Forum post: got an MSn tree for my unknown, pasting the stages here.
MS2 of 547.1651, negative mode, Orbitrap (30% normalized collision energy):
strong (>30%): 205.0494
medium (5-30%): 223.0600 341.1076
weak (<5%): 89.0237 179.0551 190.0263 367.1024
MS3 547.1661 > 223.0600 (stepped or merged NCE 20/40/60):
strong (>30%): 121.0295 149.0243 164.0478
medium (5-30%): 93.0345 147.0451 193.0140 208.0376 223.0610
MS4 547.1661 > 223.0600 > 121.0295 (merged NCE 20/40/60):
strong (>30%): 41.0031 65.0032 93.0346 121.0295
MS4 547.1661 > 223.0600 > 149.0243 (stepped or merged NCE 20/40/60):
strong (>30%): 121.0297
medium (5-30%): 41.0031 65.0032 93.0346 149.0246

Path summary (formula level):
C23H31O15- -(C12H20O10)-> C11H11O5- -(C4H6O3)-> C7H5O2-
Adduct: [M-H]-
Formula: C23H32O15
Name: Sibiricose A6
Smiles: COc1cc(C=CC(=O)OC2C(O)C(CO)OC2(CO)OC2OC(CO)C(O)C(O)C2O)cc(OC)c1O
